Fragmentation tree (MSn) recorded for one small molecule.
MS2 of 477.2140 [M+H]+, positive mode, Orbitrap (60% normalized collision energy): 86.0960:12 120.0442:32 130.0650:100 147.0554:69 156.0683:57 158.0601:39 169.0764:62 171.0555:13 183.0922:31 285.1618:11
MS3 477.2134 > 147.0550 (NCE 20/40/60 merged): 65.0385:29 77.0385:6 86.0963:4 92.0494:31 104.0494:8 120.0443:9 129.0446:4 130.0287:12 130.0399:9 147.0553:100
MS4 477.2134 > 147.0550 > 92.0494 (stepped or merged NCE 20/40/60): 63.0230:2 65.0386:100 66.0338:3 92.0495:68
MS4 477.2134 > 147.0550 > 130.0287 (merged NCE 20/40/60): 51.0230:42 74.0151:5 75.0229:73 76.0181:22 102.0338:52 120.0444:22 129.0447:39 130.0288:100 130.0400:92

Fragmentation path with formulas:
C26H29N4O5+ -(C18H22N2O4)-> C8H7N2O+ -(C2HNO)-> C6H6N+
C26H29N4O5+ -(C18H22N2O4)-> C8H7N2O+ -(H3N)-> C8H4NO+
Molecular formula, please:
C26H28N4O5
Molecule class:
Carboxylic acids and derivatives / Amino acids, peptides, and analogues
Molecular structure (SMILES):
C(C(C)C)C1NC2N(C1=O)c1ccccc1C2(O)CC(C(=O)OC)n1cnc2ccccc2c1=O
